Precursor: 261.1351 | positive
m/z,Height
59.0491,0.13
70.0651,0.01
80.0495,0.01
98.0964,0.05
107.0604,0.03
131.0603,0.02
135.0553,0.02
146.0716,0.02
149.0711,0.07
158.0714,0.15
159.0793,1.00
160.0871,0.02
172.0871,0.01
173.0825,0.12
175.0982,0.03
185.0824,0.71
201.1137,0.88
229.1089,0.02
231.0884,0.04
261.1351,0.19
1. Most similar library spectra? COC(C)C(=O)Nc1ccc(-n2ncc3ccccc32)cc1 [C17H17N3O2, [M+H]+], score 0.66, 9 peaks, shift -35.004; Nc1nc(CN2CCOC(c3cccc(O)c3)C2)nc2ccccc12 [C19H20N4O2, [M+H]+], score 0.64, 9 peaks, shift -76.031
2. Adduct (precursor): [M+H]+
3. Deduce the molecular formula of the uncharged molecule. C13H16N4O2
4. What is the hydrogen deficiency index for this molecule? 8
5. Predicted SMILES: COC(C)C(=O)NCc1ccnc(-n2ccnc2)c1
6. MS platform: Orbitrap ID-X
7. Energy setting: 45% (normalized)
